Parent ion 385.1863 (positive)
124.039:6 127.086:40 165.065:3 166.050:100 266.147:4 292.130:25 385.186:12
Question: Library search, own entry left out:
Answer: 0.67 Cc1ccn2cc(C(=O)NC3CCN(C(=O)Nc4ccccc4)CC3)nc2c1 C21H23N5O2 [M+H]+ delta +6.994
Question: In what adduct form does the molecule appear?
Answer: [M+H]+
Question: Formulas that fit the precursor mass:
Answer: C20H24N4O4 (-1.9 ppm), C16H31F2N2O2PS (-5.6 ppm), C18H29FN4S2 (-7.1 ppm), C18H21FN8O (-8.4 ppm), C11H20F4N10O (+8.5 ppm); 80 CHNOPSFCl formulas within 10 ppm
Question: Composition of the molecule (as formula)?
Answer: C20H24N4O4
Question: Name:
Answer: 4-{3-[(furan-2-yl)formamido]propanamido}-N-phenylpiperidine-1-carboxamide
Question: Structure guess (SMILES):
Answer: O=C(CCNC(=O)c1ccco1)NC1CCN(C(=O)Nc2ccccc2)CC1
Question: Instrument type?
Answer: Bruker timsTOF Pro 2
Question: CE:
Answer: 20 eV
Question: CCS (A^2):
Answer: 191.2
